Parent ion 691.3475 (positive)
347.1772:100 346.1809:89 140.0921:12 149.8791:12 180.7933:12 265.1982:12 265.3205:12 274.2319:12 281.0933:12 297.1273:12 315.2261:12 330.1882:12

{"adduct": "[2M+H]+", "neutral_mass": "345.1689", "formula": "C18H23N3O4", "fragments": "281.0933 C16H13N2O3+", "smiles": "CNC(=O)Cn1ccc2ccc(NC(=O)C(C(=O)O)C(C)(C)C)cc21", "instrument": "Bruker timsTOF Pro 2", "collision_energy": "20 eV", "ccs": "247.0"}
